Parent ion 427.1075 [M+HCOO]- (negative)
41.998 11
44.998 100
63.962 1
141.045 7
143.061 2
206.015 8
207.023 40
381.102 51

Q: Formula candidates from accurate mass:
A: C11H19F5N4O3S (-1.3 ppm), C19H18N4O3S (-1.7 ppm), C20H24Cl2O3 (-2.5 ppm), C12H23N4O6PS (+4.5 ppm); 75 CHNOPSFCl formulas within 5 ppm
Q: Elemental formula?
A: C19H18N4O3S
Q: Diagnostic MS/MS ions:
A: 41.998 = cyanate
Q: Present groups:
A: amide, aniline nitrogen, sulfonamide, benzene ring, pyrazole
Q: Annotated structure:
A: NC(=O)C1CCN(S(=O)(=O)c2cnn(-c3ccccc3)c2)c2ccccc21
Q: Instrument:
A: Orbitrap ID-X
Q: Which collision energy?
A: NCE 20
